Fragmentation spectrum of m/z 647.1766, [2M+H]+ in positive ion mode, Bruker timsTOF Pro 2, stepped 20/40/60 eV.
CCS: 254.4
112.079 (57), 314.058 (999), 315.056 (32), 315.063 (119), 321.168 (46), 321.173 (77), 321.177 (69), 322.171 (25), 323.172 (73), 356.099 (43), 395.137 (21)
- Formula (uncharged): C16H13N5OS
- Resolved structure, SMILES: O=C(Cn1nnc2ccccc21)NCc1nc2ccccc2s1
